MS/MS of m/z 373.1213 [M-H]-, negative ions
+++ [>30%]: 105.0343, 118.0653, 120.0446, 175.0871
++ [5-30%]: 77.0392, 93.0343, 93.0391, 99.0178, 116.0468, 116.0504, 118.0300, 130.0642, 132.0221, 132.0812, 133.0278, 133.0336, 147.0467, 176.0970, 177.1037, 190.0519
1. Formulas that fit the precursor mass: C15H26F3O3PS (-1.8 ppm), C12H27N2O7PS (+2.5 ppm), C19H22N2O4S (-3.9 ppm); 118 CHNOPSFCl formulas within 10 ppm
2. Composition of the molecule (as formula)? C19H22N2O4S
3. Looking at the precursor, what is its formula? C19H21N2O4S-
4. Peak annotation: 175.0871 C10H11N2O-, 120.0446 C7H6NO-, 118.0653 C8H8N-
5. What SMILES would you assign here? C(=O)(CNC(=O)Cc1ccc(O)cc1)NCc1ccc(CS(C)=O)cc1
6. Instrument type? Bruker timsTOF Pro 2
7. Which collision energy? 60 eV
8. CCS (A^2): 196.3
